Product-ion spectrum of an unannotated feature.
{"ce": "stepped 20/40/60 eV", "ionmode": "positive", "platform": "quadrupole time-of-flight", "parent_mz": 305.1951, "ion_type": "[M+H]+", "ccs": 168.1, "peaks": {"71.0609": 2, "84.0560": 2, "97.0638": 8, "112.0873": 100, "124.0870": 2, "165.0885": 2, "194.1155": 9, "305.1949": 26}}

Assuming [M+H]+, subtracting the adduct gives 305.1951 - 1.0073 = 304.1878 Da for the neutral.
13 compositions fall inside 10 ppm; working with C14H23F3N4 (+1.1 ppm; RDBE 4).
Assign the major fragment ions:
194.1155 C9H15F3N+, loss of C5H9N3
112.0873 C5H10N3+, loss of C9H14F3N
97.0638 C4H7N3+, loss of C10H17F3N
Interpreted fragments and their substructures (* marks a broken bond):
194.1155 *CNC1CCCCC1CC(F)(F)F
112.0873 *c1nnc(CC)n1C
It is (1S,2S)-N-[(5-ethyl-4-methyl-4H-1,2,4-triazol-3-yl)methyl]-2-(2,2,2-trifluoroethyl)cyclohexan-1-amine, C14H23F3N4; SMILES string CCc1nnc(CNC2CCCCC2CC(F)(F)F)n1C.
